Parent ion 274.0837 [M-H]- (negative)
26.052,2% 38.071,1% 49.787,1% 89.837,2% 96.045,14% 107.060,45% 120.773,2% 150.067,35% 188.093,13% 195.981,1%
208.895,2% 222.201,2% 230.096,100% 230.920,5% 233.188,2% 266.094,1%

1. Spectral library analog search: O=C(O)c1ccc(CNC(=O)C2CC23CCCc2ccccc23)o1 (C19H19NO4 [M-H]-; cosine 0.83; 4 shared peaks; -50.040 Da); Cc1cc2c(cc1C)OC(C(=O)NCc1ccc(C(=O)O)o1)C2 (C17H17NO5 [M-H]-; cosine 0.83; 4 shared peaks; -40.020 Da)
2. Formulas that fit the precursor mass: C13H19ClFNS (-0.4 ppm), C13H13N3O4 (+1.3 ppm), C7H15F2N3O6 (-7.0 ppm); 28 CHNOPSFCl formulas within 10 ppm
3. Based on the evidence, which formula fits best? C13H13N3O4
4. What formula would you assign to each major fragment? 150.067 C7H8N3O-; 107.060 C6H7N2-; 96.045 C5H6NO-
5. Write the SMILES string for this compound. O=C(NCc1ccc(C(=O)O)o1)c1cc(C2CC2)[nH]n1
6. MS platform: Bruker timsTOF Pro 2
7. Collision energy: 20/40/60 eV combined
